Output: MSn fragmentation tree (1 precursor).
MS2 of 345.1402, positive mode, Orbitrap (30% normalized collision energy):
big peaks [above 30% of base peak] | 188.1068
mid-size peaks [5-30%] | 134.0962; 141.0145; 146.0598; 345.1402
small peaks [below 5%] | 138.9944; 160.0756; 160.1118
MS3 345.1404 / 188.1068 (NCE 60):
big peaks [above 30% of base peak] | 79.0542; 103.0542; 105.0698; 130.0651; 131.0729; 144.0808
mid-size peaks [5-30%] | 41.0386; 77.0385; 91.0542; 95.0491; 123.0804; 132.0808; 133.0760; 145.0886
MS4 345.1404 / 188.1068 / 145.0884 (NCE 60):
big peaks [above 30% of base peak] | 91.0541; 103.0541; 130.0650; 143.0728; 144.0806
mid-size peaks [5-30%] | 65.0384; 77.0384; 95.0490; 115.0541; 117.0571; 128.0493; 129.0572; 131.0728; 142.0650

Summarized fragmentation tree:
C19H19F2N2O2+, minus C7H5F2NO gives C12H14NO+, minus C2H3O gives C10H11N+
1. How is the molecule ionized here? [M+H]+
2. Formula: C19H18F2N2O2
3. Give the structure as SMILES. Cc1ccc(N2CCC(NC(=O)c3cc(F)cc(F)c3)C2=O)cc1C
4. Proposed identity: N-[1-(3,4-dimethylphenyl)-2-oxopyrrolidin-3-yl]-3,5-difluorobenzamide
